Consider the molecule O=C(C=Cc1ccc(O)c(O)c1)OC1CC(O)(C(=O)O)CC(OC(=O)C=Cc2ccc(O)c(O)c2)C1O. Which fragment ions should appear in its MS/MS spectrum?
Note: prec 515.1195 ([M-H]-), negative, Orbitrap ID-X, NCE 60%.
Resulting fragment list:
85.029 47
135.045 807
161.024 69
173.046 41
179.035 329
191.056 999
